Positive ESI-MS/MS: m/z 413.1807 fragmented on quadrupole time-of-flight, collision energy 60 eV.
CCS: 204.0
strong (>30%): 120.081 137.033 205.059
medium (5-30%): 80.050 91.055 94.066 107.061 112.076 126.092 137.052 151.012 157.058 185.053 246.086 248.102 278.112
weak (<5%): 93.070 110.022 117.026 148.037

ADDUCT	[M+H]+
FRAGMENTS	246.086 C10H11F3N3O+, 205.059 C8H8F3N2O+, 137.033 C4H4F3N2+
FORMULA	C19H23F3N4O3
RDBE	9
GROUPS	amide, methoxy, tertiary amine, benzene ring, piperidine, trifluoromethyl
SMILES	C(C(=O)Nc1cccc(C)c1)N1CCC(OC)(c2nc(CC(F)(F)F)no2)CC1
